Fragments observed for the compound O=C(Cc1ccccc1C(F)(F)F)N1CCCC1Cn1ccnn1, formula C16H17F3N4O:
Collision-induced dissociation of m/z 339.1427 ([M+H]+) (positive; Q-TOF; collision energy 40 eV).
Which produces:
S [above 30% of base peak]: 84.081,159.042,270.111.
Ion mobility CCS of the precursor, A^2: 169.5
